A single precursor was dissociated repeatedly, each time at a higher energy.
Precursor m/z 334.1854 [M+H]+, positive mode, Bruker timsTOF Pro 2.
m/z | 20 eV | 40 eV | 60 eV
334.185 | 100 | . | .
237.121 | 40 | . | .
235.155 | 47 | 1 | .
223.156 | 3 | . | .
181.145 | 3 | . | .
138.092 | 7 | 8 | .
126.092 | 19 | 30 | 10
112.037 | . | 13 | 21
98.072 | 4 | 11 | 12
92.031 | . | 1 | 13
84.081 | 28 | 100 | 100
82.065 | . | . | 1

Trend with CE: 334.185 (C14H23F3N5O+) dominant early, 84.081 (C5H10N+) dominant late.
Formula	C14H22F3N5O
Name	1-[3-(3,5-dimethyl-1H-1,2,4-triazol-1-yl)piperidin-1-yl]-3-[(2,2,2-trifluoroethyl)amino]propan-1-one
Smiles	Cc1nc(C)n(C2CCCN(C(=O)CCNCC(F)(F)F)C2)n1
